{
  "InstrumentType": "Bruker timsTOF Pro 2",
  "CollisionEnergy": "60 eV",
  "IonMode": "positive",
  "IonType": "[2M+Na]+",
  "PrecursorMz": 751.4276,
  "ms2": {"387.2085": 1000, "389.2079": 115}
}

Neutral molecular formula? C20H32N2O2S.
